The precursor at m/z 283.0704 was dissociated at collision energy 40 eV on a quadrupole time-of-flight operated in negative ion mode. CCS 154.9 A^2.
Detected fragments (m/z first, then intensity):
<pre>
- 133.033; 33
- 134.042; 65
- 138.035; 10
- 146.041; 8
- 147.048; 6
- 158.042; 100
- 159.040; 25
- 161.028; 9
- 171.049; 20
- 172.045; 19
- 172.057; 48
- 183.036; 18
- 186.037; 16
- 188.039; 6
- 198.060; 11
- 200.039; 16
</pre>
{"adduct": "[M-H]-", "formula": "C13H11F3N2O2", "smiles": "O=C(c1cc2cc(F)ccc2[nH]1)N1CC(O)(C(F)F)C1"}
